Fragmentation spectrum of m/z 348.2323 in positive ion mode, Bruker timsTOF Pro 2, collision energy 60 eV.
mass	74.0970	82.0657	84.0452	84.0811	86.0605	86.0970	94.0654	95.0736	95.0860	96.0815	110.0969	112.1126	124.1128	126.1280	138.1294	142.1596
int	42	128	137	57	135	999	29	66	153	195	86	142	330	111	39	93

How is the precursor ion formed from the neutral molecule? [M+H]+. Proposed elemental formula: C16H33N3O3S. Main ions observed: 124.1128 C8H14N+, 112.1126 C7H14N+, 96.0815 C6H10N+, 95.0860 C7H11+, 86.0970 C5H12N+. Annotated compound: diethyl({3-[1-(morpholine-4-sulfonyl)piperidin-4-yl]propyl})amine. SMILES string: CCN(CC)CCCC1CCN(S(=O)(=O)N2CCOCC2)CC1.
